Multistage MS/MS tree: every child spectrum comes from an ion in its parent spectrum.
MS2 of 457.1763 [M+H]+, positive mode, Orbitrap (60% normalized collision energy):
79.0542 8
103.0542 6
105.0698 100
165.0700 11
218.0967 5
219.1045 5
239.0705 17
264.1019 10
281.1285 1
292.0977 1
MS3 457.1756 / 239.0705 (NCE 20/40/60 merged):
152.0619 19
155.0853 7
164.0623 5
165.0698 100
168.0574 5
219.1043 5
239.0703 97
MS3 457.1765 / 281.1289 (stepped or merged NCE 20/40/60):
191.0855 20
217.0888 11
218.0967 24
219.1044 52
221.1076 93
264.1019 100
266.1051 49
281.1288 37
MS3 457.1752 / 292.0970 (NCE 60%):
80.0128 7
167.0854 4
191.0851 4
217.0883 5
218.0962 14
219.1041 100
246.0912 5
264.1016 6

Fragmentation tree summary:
C27H25N2O5+, minus C10H8O3 gives C17H17N2O2+
C27H25N2O5+, minus C9H11NO2 gives C18H14NO3+
Q: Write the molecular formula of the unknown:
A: C27H24N2O5
Q: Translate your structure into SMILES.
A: O=C(Nc1c(C)noc1-c1ccc(-c2ccc(CC(=O)O)cc2)cc1)OC(C)c1ccccc1
